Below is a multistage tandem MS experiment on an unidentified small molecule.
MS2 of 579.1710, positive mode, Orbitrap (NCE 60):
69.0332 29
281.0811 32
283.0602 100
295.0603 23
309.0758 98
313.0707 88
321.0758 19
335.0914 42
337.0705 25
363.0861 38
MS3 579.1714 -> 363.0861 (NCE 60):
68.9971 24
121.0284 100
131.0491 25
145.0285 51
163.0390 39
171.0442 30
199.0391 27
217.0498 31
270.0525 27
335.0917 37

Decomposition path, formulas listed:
C27H31O14+ -(C6H16O8)-> C21H15O6+
- Give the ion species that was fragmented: [M+H]+
- From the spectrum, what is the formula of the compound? C27H30O14
- Resolved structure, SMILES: CC1OC(Oc2cc(O)c3c(=O)cc(-c4ccc(O)cc4)oc3c2C2OC(CO)C(O)C(O)C2O)C(O)C(O)C1O
